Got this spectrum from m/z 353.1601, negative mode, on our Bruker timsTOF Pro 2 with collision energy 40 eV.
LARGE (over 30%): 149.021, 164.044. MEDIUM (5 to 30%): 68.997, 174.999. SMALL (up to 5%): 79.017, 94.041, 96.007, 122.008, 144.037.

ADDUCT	[M-H]-
PRECURSOR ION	C17H20F3N4O-
FRAGMENTS	164.044 C5H5F3N3-; 144.037 C5H4F2N3-; 68.997 CF3-
FORMULA	C17H21F3N4O
RDBE	8
GROUPS	urea, benzene ring, pyrazole, trifluoromethyl
SMILES	CC(C)Cc1ccccc1CNC(=O)Nc1cn(C)nc1C(F)(F)F
